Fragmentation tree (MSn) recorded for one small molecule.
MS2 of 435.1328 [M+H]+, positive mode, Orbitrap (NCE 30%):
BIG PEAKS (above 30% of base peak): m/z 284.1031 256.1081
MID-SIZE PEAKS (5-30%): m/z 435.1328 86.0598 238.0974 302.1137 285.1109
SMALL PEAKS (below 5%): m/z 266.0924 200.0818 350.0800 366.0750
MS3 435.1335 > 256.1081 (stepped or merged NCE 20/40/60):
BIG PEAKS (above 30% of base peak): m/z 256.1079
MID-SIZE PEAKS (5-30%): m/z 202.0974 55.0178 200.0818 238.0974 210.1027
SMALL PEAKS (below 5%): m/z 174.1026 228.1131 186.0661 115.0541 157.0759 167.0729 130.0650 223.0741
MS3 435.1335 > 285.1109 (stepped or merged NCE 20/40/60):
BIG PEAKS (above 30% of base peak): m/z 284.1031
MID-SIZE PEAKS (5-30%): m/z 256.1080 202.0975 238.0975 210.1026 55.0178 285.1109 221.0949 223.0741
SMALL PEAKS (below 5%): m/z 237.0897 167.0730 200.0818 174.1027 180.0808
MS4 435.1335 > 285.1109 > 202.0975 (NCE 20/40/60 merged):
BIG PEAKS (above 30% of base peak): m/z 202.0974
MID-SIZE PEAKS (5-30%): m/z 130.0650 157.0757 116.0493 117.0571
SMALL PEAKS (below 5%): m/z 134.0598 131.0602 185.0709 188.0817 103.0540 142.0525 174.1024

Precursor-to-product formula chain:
C19H23N4O6S+ -(C5H9NO4S)-> C14H14N3O2+
{"formula": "C19H22N4O6S", "smiles": "COc1ccc(-c2c(C)nn3c2NC(=O)CCC3=O)cc1S(=O)(=O)N1CCOCC1", "name": "3-[4-METHOXY-3-(MORPHOLINE-4-SULFONYL)PHENYL]-2-METHYL-4H,5H,6H,7H,8H-PYRAZOLO[1,5-A][1,3]DIAZEPINE-5,8-DIONE"}
